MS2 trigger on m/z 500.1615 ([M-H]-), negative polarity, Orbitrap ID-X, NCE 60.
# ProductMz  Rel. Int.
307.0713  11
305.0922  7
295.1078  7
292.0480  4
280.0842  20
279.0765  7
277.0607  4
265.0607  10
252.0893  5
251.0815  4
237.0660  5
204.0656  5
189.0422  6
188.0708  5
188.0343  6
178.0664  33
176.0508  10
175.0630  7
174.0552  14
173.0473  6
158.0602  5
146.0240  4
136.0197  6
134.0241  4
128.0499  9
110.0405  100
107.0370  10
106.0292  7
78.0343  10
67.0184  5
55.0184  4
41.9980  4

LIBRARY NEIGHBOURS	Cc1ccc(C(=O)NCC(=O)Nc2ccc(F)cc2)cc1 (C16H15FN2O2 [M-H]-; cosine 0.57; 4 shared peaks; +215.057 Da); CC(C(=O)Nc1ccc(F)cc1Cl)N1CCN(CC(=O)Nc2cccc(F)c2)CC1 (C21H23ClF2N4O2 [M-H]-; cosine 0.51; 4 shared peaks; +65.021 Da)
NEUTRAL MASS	501.1700
CANDIDATE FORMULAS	C28H24FN3O5 (-2.4 ppm), C21H24FN9O3S (-3.8 ppm), C14H29F5N7O3PS (-4.5 ppm); 179 CHNOPSFCl formulas within 5 ppm
FORMULA	C28H24FN3O5
SMILES	COc1cc2nccc(Oc3ccc(NC(=O)C4(C(=O)Nc5ccc(F)cc5)CC4)cc3)c2cc1OC
NAME	Cabozantinib
